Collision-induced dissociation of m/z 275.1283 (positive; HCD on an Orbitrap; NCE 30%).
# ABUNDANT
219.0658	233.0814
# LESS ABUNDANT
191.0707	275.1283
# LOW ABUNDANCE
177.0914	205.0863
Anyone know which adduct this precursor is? [M+H]+
What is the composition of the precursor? C16H19O4+
Note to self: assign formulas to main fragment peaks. 233.0814 C13H13O4+
Composition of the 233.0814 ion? C13H13O4+
Assign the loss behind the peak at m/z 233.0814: C3H6
What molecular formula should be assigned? C16H18O4
How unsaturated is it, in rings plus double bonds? 8
Which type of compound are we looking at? Phenylpropanoids and polyketides > Coumarins and derivatives
Functional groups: methoxy, benzene ring
Elucidated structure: C=CC(C)(C)c1cc2cc(OC)c(OC)cc2oc1=O
What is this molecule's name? Rutacultin
Which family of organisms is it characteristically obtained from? Rutaceae
